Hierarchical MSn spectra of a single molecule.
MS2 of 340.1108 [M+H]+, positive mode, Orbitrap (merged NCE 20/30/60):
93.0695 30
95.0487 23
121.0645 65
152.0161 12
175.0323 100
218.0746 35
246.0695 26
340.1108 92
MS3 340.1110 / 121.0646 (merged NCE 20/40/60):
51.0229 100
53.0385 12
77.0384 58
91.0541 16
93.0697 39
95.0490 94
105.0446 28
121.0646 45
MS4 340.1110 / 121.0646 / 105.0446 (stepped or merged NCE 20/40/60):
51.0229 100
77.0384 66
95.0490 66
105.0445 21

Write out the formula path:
C18H18N3O2S+, minus C10H9N3OS gives C8H9O+
1. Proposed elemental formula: C18H17N3O2S
2. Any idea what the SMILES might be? CC(Oc1ccccc1)C(=O)NCc1nccnc1-c1ccsc1
